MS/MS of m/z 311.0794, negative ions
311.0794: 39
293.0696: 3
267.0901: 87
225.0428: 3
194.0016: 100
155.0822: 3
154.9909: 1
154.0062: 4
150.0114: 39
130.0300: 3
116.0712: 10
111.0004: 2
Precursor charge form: [M-H]-. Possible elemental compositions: C14H17ClN2O4 (-3.2 ppm), C11H18ClFN2O5 (-6.9 ppm), C10H18F2N4OS2 (-7.5 ppm); 56 CHNOPSFCl formulas within 10 ppm. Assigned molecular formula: C14H17ClN2O4. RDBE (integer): 7. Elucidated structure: CC(C)N(CC(=O)O)C(=O)CNC(=O)c1cccc(Cl)c1. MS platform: Bruker timsTOF Pro 2. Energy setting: 20/40/60 eV combined. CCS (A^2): 183.3.
